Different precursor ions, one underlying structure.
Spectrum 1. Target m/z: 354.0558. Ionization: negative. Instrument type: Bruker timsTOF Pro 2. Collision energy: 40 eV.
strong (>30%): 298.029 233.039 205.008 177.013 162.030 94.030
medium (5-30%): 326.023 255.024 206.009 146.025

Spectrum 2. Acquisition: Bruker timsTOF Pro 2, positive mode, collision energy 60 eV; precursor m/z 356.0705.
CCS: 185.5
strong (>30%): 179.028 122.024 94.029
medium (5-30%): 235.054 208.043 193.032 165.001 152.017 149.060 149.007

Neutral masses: 355.0631 from 354.0558 as [M-H]-, 355.0632 from 356.0705 as [M+H]+.
FORMULA: C17H13N3O4S
FRAGMENTS: from the [M+H]+ precursor, 235.054 C11H11N2O2S+, 179.028 C8H7N2OS+, 122.024 C6H4NO2+, 94.029 C5H4NO+
SMILES: O=C(Nc1nc(-c2ccc3c(c2)OCCO3)cs1)c1ccc(=O)[nH]c1
